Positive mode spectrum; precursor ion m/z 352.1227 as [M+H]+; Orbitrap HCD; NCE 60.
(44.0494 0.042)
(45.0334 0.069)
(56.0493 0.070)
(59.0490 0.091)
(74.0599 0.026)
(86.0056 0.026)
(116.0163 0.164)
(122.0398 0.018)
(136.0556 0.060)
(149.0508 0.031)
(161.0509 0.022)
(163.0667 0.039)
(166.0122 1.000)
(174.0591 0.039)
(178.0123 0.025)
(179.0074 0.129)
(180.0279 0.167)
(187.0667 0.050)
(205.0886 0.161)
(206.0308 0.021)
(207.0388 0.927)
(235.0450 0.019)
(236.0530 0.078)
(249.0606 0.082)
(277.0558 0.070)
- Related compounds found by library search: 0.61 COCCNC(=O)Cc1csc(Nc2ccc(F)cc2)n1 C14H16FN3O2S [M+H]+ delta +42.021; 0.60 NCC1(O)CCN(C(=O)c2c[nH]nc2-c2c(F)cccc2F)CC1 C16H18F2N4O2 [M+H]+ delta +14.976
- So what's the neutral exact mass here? 351.1165
- Formula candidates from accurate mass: C10H18F5N5OS (+0.6 ppm), C10H19ClFN9S (-0.7 ppm), C15H18FN5O2S (-3.1 ppm), C13H12F3N9 (-3.9 ppm); 37 CHNOPSFCl formulas within 5 ppm
- Which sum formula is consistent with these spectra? C15H18FN5O2S
- Peak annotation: 205.0886 C10H10FN4+; 116.0163 C4H6NOS+; 59.0490 C3H7O+
- Propose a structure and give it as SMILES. COCCNC(=O)CSc1nnc2n1CCN2c1ccc(F)cc1
